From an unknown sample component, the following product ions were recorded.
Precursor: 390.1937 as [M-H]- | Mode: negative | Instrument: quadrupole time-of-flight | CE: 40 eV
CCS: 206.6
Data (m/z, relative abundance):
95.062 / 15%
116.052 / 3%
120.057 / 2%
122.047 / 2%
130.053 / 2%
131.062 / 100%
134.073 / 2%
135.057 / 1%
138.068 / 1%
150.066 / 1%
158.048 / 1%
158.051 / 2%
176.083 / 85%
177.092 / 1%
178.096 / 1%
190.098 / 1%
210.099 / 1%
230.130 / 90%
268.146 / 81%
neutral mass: 391.2008
fragments: 131.062 C8H7N2-; 116.052 C8H6N-; 95.062 C5H7N2-
formula: C22H25N5O2
rdbe: 13
smiles: C1C2CCCC2(c2nc(Cc3ccccc3)no2)CN1C(=O)c1c[nH]c(CC)n1
name: 5-[(3aS,6aS)-2-(2-ethyl-1H-imidazole-4-carbonyl)-octahydrocyclopenta[c]pyrrol-3a-yl]-3-benzyl-1,2,4-oxadiazole
